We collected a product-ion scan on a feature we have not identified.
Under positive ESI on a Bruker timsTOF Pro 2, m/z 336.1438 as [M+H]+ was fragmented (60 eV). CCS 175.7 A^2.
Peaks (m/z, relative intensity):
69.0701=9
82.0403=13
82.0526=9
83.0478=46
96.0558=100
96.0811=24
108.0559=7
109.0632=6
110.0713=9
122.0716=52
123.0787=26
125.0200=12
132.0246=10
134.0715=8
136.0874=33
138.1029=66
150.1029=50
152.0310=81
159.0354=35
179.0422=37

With [M+H]+ as the ion type, we get M = 336.1438 - 1.0073 = 335.1365.
Got 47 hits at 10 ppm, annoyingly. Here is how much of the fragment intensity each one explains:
C11H22FN7S2 +0.9 ppm, 93%
C11H22N5O5P +2.0 ppm, 93%
C16H16F3N5 +2.2 ppm, 100%
Fragment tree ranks C16H16F3N5 first (+2.2 ppm, RDBE 10).
Key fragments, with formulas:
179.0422 C9H5F2N2+, loss of C7H12FN3
159.0354 C9H4FN2+, loss of C7H13F2N3
152.0310 C8H4F2N+, loss of C8H13FN4
150.1029 C8H12N3+, loss of C8H5F3N2
138.1029 C7H12N3+, loss of C9H5F3N2
136.0874 C7H10N3+, loss of C9H7F3N2
122.0716 C6H8N3+, loss of C10H9F3N2
96.0558 C4H6N3+, loss of C12H11F3N2
83.0478 C3H5N3+, loss of C13H12F3N2
It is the C16H16F3N5 compound drawn as N#Cc1ccc(C(F)(F)F)c(NCc2nnc3n2CCCCC3)c1.
